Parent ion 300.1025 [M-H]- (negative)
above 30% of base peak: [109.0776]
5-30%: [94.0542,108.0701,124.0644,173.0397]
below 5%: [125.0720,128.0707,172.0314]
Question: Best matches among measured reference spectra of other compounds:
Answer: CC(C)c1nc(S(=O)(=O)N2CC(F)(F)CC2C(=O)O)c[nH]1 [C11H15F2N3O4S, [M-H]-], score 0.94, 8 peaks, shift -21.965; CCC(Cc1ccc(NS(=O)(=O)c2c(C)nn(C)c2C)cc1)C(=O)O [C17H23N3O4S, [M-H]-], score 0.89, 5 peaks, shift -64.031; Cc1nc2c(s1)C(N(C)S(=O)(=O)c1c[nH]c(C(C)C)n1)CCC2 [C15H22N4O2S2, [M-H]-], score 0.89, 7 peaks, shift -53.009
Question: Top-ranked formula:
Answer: C12H19N3O4S
Question: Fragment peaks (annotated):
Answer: 173.0397 C6H9N2O2S-, 109.0776 C6H9N2-, 94.0542 C5H6N2-
Question: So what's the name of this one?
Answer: rac-(2R,5R)-5-methyl-1-{[2-(propan-2-yl)-1H-imidazol-4-yl]sulfonyl}pyrrolidine-2-carboxylic acid
Question: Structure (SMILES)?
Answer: CC(C)c1nc(S(=O)(=O)N2C(C)CCC2C(=O)O)c[nH]1
Question: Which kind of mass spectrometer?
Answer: Bruker timsTOF Pro 2
Question: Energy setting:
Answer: 40 eV
Question: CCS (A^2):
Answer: 164.6
